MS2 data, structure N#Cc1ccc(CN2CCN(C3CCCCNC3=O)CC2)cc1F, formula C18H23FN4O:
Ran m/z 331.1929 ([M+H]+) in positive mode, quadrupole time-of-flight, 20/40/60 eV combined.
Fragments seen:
84.081 (99)
97.076 (3)
112.076 (4)
134.041 (11)
177.083 (3)
220.125 (9)
331.194 (100)
CCS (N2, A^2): 185.6
